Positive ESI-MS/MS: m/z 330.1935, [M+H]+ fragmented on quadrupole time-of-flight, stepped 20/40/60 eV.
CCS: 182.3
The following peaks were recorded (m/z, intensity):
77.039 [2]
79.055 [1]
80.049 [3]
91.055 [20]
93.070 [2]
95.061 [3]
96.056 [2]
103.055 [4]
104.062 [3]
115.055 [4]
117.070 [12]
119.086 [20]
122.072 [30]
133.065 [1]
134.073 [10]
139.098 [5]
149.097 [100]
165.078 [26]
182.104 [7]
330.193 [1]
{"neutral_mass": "329.1852", "precursor_ion": "C17H24N5O2+", "fragments": "165.078 C7H9N4O+; 149.097 C10H13O+; 122.072 C6H8N3+", "diagnostic_ions": "91.055 = benzyl/tropylium", "formula": "C17H23N5O2", "rdbe": "9", "groups": "methoxy, urea, benzene ring, pyrimidine", "smiles": "COc1ccc(C)cc1C(C)NC(=O)NCCNc1ncccn1"}
